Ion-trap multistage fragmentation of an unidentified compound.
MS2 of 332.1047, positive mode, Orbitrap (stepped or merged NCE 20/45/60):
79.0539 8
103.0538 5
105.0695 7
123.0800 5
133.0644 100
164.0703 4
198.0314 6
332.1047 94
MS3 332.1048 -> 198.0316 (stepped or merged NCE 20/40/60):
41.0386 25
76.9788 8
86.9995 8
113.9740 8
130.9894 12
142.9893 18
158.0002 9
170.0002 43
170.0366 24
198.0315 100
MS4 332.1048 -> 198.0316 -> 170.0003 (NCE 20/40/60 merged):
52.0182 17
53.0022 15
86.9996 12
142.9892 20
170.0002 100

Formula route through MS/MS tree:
C18H19ClNO3+ -(C9H10O)-> C9H9ClNO2+ -(C2H4)-> C7H5ClNO2+
What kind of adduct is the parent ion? [M+H]+. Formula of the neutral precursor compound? C18H18ClNO3. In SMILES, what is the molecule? C1CCOc2cc(NC(=O)c3ccc(CC)cc3)c(Cl)cc2O1.
